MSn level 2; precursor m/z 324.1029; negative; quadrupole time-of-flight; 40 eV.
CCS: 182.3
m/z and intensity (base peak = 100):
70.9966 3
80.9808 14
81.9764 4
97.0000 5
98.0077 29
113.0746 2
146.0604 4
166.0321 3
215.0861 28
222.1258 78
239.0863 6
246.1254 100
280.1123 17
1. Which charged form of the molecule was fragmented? [M-H]-
2. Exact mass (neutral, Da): 325.1096
3. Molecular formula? C14H19N3O4S
4. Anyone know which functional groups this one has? carboxylic acid; amide; urea; piperidine; thiophene
5. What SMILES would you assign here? CN(C)C(=O)N1CCC(C(=O)Nc2cc(C(=O)O)cs2)CC1
6. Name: 5-[1-(dimethylcarbamoyl)piperidine-4-amido]thiophene-3-carboxylic acid
